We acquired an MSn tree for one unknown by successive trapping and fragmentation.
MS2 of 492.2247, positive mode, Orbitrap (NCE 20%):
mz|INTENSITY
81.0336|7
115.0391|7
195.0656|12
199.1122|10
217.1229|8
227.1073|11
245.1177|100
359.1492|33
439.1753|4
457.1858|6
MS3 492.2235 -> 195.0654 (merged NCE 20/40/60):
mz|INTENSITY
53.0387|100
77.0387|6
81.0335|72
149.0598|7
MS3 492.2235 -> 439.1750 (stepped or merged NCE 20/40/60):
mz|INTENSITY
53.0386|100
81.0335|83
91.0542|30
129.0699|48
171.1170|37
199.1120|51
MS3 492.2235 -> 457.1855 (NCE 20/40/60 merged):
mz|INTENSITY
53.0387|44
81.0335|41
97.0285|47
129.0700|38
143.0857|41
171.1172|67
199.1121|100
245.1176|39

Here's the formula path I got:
C25H34NO9+ -(C15H23NO5)-> C10H11O4+
C25H34NO9+ -(H7NO2)-> C25H27O7+
C25H34NO9+ -(H5NO)-> C25H29O8+
ADDUCT: [M+NH4]+
FORMULA: C25H30O9
NP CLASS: Terpenoids; Sesquiterpenoids; Guaiane sesquiterpenoids
SMILES: C=C1CC(OC(=O)C(=CCO)COC(=O)C(C)=CCO)C2C(=C)C(=O)OC2C2C(C)C(=O)CC12
MAIN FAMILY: Asteraceae
